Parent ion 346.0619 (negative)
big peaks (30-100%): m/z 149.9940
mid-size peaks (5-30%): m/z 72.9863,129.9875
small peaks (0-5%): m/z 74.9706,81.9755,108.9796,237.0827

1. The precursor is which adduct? [M-H]-
2. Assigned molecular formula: C12H15F2N5OS2
3. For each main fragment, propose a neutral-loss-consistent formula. 149.9940 C3H2F2N3S-; 129.9875 C3HFN3S-; 81.9755 C3NS-
4. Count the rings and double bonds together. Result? 7
5. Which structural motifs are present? urea; thiazole
6. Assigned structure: CC(C)(C)c1csc(CNC(=O)Nc2nnc(C(F)F)s2)n1
7. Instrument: Bruker timsTOF Pro 2
8. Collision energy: 40 eV
9. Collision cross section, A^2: 186.2
